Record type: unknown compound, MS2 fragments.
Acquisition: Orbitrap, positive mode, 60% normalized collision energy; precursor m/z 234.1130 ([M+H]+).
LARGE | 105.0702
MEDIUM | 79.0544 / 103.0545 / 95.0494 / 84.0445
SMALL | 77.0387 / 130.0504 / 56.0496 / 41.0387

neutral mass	233.1052
precursor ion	C13H16NO3+
fragments	105.0702 C8H9+; 103.0545 C8H7+; 95.0494 C6H7O+; 84.0445 C4H6NO+; 79.0544 C6H7+
diagnostic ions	77.0387 = phenyl
formula	C13H15NO3
rdbe	7
groups	carboxylic acid; lactam; benzene ring
smiles	CC(c1ccccc1)N1CC(C(=O)O)CC1=O
